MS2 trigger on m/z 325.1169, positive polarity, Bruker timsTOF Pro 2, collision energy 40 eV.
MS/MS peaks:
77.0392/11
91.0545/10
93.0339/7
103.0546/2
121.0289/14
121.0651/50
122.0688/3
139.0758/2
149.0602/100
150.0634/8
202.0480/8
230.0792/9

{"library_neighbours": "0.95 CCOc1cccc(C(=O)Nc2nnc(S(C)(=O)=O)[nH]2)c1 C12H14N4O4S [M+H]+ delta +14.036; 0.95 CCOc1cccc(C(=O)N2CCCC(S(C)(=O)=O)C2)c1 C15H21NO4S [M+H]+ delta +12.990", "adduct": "[M+H]+", "neutral_mass": "324.1086", "formula": "C16H15F3N2O2", "fragments": "230.0792 C11H11F3NO+, 202.0480 C9H7F3NO+, 149.0602 C9H9O2+, 121.0651 C8H9O+, 121.0289 C7H5O2+, 93.0339 C6H5O+, 91.0545 C7H7+", "smiles": "n1ccccc1N(CC(F)(F)F)C(=O)c1cccc(OCC)c1", "name": "3-ethoxy-N-(pyridin-2-yl)-N-(2,2,2-trifluoroethyl)benzamide"}
